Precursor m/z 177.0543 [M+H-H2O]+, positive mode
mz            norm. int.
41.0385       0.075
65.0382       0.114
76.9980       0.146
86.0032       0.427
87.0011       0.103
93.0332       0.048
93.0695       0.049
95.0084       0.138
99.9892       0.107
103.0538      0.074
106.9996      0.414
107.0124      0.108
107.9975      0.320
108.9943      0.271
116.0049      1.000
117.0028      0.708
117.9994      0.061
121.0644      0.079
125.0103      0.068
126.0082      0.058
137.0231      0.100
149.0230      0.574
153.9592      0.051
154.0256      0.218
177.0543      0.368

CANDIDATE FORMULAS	C8H12F2OS (-0.5 ppm), C10H10O4 (-1.7 ppm), C5H11ClN4O2 (+2.8 ppm)
FORMULA	C10H10O4
PRECURSOR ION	C10H9O3+
FRAGMENTS	149.0230 C8H5O3+; 107.0124 C6H3O2+; 65.0382 C5H5+
NEUTRAL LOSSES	C2H4 (ethylene) to 149.0230
SMILES	c1(C(=O)O)cccc2c1OCCCO2
INSTRUMENT	Orbitrap ID-X
COLLISION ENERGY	NCE 30
